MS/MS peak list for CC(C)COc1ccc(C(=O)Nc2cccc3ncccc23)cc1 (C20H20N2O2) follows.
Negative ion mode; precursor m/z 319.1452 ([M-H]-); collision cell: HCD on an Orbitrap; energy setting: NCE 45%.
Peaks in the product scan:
strong (>30%): 261.0670
medium (5-30%): 41.9980 218.0609 233.0719 262.0748 319.1456
